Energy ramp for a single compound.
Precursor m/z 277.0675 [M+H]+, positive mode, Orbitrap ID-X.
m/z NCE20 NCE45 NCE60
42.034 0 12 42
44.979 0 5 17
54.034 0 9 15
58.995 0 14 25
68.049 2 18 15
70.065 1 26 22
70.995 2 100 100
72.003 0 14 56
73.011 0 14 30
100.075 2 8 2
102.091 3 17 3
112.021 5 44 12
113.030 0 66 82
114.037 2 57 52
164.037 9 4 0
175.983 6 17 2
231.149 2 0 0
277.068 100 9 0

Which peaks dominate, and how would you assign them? 175.983 C5H6NO2S2+; 114.037 C5H8NS+; 113.030 C5H7NS+; 112.021 C5H6NS+; 102.091 C5H12NO+; 70.065 C4H8N+; 68.049 C4H6N+; 54.034 C3H4N+. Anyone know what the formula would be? C10H16N2O3S2. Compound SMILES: O=S(=O)(c1sc(C)nc1C)N1CCC(OC)C1.
